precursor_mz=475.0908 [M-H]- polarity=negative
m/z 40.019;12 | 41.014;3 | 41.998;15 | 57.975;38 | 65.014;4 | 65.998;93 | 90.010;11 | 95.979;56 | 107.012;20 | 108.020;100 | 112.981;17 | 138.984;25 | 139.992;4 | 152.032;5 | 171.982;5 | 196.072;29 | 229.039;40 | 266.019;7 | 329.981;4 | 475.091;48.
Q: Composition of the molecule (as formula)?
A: C18H22F2N4O5S2
Q: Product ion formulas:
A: 57.975 CNS-, 40.019 C2H2N-
Q: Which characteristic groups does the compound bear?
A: alcohol; sulfonamide; thioether; benzene ring; pyrimidine; aryl fluoride
Q: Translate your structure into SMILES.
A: CC(Oc1cc(NS(=O)(=O)N2CCC2)nc(SCc2cccc(F)c2F)n1)C(O)CO
Q: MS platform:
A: Orbitrap ID-X, MSn scans merged into one pseudo-MS2
Q: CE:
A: merged NCE 20/40/45/60
